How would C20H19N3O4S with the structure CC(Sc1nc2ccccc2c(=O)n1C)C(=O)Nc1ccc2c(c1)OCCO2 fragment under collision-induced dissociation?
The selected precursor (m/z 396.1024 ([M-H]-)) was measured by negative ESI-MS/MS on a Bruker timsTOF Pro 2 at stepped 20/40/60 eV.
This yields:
m/z | Intensity | annotation
134.0071 | 5 | 
175.0505 | 24 | 
191.0291 | 100 | C9H7N2OS-
252.0764 | 2 | 
280.0720 | 6 | 
308.1049 | 26 | 
Collision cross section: 204.3
